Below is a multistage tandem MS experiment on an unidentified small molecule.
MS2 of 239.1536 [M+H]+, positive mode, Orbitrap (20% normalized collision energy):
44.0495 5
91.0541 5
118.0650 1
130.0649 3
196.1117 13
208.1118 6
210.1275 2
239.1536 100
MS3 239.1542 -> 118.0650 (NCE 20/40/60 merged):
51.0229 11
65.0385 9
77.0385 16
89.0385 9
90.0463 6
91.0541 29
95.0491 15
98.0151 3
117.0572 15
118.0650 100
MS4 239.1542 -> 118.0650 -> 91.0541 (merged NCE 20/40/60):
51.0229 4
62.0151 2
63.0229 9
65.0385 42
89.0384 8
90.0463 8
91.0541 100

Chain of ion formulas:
C16H19N2+ -(C8H11N)-> C8H8N+ -(CHN)-> C7H7+
FORMULA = C16H18N2
SMILES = CN1Cc2c(N)cccc2C(c2ccccc2)C1
NAME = Nomifensine
